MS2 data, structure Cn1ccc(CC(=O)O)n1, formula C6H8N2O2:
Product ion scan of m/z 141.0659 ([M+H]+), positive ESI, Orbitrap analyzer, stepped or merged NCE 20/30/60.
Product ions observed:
42.034[7]; 54.034[3]; 55.041[14]; 68.049[4]; 95.060[100]; 141.066[5]
